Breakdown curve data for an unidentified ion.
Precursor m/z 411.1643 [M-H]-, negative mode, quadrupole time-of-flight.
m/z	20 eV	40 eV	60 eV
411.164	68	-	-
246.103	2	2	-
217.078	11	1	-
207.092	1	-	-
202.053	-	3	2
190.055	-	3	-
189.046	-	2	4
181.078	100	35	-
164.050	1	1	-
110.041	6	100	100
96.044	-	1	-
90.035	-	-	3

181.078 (C9H10FN2O-) dominates at low energy and 110.041 (C6H5FN-) at high energy.
Q: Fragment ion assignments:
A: 217.078 C12H10FN2O-, 181.078 C9H10FN2O-, 110.041 C6H5FN-
Q: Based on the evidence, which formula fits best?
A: C22H22F2N4O2
Q: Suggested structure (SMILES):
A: O=C(CCN1CCCC(c2nc(-c3ccc(F)cc3)no2)C1)Nc1cccc(F)c1
